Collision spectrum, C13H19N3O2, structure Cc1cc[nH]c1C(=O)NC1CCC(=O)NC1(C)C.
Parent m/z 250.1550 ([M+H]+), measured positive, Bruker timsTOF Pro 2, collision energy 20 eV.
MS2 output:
| m/z | rel. int. | ion |
|---|---|---|
| 108.0448 | 999 | C6H6NO+ |
| 143.1184 | 245 | C7H15N2O+ |
| 126.0919 | 190 | C7H12NO+ |
| 250.1554 | 107 | C13H20N3O2+ |
| 125.1089 | 36 | C7H13N2+ |
CCS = 158.3
